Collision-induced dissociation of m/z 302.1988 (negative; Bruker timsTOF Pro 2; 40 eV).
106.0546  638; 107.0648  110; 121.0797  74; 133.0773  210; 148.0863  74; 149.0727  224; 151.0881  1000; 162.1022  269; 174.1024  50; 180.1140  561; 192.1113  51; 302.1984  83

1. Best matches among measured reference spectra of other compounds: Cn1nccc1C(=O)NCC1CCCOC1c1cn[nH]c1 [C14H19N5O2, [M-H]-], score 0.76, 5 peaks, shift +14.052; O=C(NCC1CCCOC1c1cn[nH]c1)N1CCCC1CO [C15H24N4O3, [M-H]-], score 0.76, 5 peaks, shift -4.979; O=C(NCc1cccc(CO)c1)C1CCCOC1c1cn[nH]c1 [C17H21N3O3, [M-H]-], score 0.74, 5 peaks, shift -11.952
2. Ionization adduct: [M-H]-
3. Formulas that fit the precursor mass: C16H25N5O (+0.5 ppm), C13H26FN5O2 (-3.2 ppm), C16H30FNOS (+9.4 ppm); 8 CHNOPSFCl formulas within 10 ppm
4. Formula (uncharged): C16H25N5O
5. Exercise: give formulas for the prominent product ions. 180.1140 C9H14N3O-; 151.0881 C8H11N2O-; 106.0546 C6H6N2-
6. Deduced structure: CC(C)n1cncc1CNCC1CCCOC1c1cn[nH]c1
